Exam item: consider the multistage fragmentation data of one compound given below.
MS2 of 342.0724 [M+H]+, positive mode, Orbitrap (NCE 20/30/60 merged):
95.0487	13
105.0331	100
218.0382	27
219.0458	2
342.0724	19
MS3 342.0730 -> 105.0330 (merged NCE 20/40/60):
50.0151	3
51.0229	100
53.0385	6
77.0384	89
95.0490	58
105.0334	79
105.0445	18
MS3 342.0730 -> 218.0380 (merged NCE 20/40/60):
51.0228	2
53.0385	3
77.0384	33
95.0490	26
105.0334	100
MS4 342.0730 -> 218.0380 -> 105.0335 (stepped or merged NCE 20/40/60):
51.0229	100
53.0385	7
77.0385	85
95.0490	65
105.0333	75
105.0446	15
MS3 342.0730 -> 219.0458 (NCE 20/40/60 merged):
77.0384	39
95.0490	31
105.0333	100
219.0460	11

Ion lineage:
C17H16N3OS2+ -(C10H11N3S2)-> C7H5O+
C17H16N3OS2+ -(C7H8S)-> C10H8N3OS+ -(C3H3N3S)-> C7H5O+
C17H16N3OS2+ -(C7H7S)-> C10H9N3OS+
Q: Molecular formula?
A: C17H15N3OS2
Q: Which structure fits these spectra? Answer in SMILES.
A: Cc1ccc(SCc2nnc(NC(=O)c3ccccc3)s2)cc1
